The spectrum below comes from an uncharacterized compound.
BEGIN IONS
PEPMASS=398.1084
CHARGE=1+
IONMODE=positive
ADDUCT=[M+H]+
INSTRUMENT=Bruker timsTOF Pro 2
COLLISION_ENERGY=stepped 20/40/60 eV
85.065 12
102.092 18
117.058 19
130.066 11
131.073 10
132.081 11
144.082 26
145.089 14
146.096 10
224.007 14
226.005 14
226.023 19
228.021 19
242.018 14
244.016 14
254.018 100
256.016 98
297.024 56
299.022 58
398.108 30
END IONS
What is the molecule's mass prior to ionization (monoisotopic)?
397.1001
Precursor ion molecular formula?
C17H25BrN3O3+
Which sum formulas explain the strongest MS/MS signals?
297.024 C12H14BrN2O2+, 254.018 C11H13BrNO+, 144.082 C10H10N+
Formula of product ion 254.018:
C11H13BrNO+
Seeing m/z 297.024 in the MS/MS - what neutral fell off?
C5H11NO
Determine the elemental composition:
C17H24BrN3O3
Unsaturation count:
7
Moieties:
methoxy; aniline nitrogen; urea; benzene ring; morpholine; aryl bromide
Molecular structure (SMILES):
C1COCCN1c1cc(Br)ccc1CNC(=O)NC1CC1(C)OC
